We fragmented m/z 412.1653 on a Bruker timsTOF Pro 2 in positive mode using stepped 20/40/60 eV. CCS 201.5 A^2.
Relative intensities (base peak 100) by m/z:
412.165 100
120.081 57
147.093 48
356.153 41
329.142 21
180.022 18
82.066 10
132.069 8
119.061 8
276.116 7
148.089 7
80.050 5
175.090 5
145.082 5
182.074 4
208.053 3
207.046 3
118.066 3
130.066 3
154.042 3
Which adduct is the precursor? [M+H]+. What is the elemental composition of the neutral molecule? C20H22ClN7O. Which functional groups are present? amide; aniline nitrogen; benzene ring; piperidine; aryl chloride. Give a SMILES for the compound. O=C(C1CCN(c2ccc3nnnn3n2)CC1)N1CCCc2ccc(Cl)c(C)c21.
